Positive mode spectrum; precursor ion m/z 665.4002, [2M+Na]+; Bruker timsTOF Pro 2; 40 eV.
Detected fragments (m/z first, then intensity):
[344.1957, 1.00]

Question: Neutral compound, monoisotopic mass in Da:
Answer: 321.2052
Question: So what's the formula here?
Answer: C17H27N3O3
